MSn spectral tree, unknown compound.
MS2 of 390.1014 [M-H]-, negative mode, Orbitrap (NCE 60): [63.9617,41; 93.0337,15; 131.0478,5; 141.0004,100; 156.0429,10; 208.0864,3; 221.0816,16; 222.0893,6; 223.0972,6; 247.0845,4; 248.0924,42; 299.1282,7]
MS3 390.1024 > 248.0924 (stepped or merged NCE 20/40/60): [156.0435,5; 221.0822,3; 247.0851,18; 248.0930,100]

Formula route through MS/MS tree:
C20H16N5O2S- -(C6H6O2S)-> C14H10N5-
1. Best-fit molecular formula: C20H17N5O2S
2. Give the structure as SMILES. Nc1ccc(Nc2nc3ccccc3nc2NS(=O)(=O)c2ccccc2)cc1
